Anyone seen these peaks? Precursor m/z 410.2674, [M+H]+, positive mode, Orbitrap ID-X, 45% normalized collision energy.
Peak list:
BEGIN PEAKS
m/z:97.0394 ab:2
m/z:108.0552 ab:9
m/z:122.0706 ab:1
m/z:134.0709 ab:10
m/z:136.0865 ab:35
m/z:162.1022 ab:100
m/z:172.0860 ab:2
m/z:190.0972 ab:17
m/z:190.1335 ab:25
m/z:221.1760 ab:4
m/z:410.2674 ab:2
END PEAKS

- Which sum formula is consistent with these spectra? C22H31N7O
- Output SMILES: Cc1cc(N2CCC(N(C)C(=O)C3CCCN(c4ncccn4)C3)CC2)nc(C)n1
